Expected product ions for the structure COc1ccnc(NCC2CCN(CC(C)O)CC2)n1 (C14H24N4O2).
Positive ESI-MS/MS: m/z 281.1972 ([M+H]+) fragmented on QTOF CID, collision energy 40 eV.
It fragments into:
(98.0968,47) "C6H12N+"
(102.0917,5) "C5H12NO+"
(109.0401,15) "C5H5N2O+"
(138.0668,43) "C6H8N3O+"
(138.1281,13) "C9H16N+"
(154.1231,4) "C9H16NO+"
(156.1389,100) "C9H18NO+"
(206.1288,28) "C11H16N3O+"
CCS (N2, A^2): 163.9
